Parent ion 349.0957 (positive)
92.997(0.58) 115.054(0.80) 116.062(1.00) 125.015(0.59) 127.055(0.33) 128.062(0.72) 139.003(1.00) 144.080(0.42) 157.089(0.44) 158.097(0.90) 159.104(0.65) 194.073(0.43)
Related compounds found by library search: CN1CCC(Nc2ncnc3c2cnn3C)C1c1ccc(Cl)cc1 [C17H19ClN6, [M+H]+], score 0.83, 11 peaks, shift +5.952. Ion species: [M+H]+. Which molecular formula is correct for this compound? C17H17ClN2O4. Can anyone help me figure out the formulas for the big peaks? 158.097 C11H12N+; 139.003 C6H3O4+; 116.062 C9H8+. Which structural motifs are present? carboxylic acid; amide; tertiary amine; benzene ring; pyrrolidine; furan; aryl chloride. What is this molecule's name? rac-5-{[(2R,3S)-2-(4-chlorophenyl)-1-methylpyrrolidin-3-yl]carbamoyl}furan-3-carboxylic acid. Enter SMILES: CN1CCC(NC(=O)c2cc(C(=O)O)co2)C1c1ccc(Cl)cc1. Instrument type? Bruker timsTOF Pro 2. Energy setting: 60 eV. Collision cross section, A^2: 188.5.
